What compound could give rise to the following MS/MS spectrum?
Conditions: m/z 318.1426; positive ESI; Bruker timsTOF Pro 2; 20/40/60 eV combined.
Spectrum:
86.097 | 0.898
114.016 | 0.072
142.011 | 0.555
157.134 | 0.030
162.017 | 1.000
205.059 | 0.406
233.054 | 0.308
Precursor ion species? [M+H]+. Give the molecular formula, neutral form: C14H18F3N3O2. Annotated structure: CC(NC(=O)c1c[nH]c(C(F)(F)F)c1)C(=O)N1CCCCC1.
